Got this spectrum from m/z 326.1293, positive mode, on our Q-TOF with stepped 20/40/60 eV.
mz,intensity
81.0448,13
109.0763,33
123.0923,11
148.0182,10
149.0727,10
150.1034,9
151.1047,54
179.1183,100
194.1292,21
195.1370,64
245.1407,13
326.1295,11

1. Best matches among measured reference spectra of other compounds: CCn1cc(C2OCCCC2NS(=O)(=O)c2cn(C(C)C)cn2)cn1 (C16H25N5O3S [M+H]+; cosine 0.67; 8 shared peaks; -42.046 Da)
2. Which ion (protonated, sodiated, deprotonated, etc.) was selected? [M+H]+
3. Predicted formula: C13H19N5O3S
4. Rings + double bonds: 7
5. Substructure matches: sulfonamide, imidazole, pyrazole
6. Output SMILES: CCn1cc(C2OCCCC2NS(=O)(=O)c2ncc[nH]2)cn1
